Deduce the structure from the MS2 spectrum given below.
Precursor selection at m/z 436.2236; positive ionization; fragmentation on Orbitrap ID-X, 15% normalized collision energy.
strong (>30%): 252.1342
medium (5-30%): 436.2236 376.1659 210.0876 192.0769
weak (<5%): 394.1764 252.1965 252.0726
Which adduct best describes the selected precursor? [M+H]+. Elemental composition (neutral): C25H29N3O4. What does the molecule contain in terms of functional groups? lactam; urea; benzene ring. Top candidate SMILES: c1cc(OCc2ccccc2)ccc1C1NC(=O)NC2=C1C(=O)N(CCCOC(C)C)C2. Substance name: 4-(4-(benzyloxy)phenyl)-6-(3-isopropoxypropyl)-3,4,6,7-tetrahydro-1H-pyrrolo(3,4-d)pyrimidine-2,5-dione.
